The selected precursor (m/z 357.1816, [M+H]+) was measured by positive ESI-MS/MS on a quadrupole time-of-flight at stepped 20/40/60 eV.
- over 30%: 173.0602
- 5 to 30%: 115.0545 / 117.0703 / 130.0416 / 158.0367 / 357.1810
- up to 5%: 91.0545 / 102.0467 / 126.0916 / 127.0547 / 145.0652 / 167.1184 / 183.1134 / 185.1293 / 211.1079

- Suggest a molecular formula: C20H24N2O4
- SMILES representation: CCc1oc2ccccc2c1C(=O)N1CC2COCCC2(C(=O)NC)C1
